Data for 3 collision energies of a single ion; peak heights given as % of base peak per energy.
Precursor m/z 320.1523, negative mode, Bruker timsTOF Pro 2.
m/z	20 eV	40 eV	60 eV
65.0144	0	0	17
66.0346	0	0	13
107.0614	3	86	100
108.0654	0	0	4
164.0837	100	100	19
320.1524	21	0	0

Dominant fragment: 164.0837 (C8H10N3O-) at low energy, 107.0614 (C6H7N2-) at high energy.
adduct: [M-H]-
fragments: 164.0837 C8H10N3O-; 107.0614 C6H7N2-; 66.0346 C4H4N-; 65.0144 C3HN2-
formula: C18H19N5O
smiles: CN(Cc1cc(-c2ccccc2)[nH]n1)C(=O)c1cc(C2CC2)[nH]n1
